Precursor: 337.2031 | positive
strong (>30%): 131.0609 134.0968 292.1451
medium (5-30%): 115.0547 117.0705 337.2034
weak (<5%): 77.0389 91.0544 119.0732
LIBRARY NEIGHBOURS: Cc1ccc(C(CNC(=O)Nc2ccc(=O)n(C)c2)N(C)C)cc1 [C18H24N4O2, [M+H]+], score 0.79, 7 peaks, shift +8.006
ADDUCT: [M+H]+
CANDIDATE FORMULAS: C20H24N4O (+2.4 ppm), C16H32O5S (-3.6 ppm), C15H30FN2O3P (-5.9 ppm), C16H30ClFN2O2 (-6.4 ppm); 25 CHNOPSFCl formulas within 10 ppm
FORMULA: C20H24N4O
FRAGMENTS: 292.1451 C18H18N3O+, 134.0968 C9H12N+, 131.0609 C8H7N2+, 117.0705 C9H9+, 115.0547 C9H7+, 91.0544 C7H7+
DIAGNOSTIC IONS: 91.0544 = benzyl/tropylium, 77.0389 = phenyl
RDBE: 11
NAME: N-[1-(dimethylamino)-1-phenylpropan-2-yl]-2-(1H-indazol-6-yl)acetamide
SMILES: CC(NC(=O)Cc1ccc2cn[nH]c2c1)C(c1ccccc1)N(C)C
INSTRUMENT: Bruker timsTOF Pro 2
COLLISION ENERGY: stepped 20/40/60 eV
CCS: 181.3
